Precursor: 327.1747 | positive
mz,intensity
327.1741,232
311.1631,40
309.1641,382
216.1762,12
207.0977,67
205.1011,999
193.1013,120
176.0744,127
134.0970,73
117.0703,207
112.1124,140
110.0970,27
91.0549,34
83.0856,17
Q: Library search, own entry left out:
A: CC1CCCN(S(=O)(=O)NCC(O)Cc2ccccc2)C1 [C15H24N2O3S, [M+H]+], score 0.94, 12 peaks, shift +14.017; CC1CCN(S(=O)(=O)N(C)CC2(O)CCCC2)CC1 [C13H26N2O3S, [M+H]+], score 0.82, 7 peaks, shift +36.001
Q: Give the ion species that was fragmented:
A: [M+H]+
Q: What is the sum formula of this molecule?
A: C16H26N2O3S
Q: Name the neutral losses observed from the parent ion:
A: H2O (water) to 309.1641
Q: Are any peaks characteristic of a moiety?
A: 91.0549 = benzyl/tropylium
Q: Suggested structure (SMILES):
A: c1(CC(O)CNS(=O)(=O)N2CC(C)CC(C)C2)ccccc1
Q: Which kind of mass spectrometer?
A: Bruker timsTOF Pro 2
Q: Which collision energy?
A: 20 eV
Q: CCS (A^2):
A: 173.4
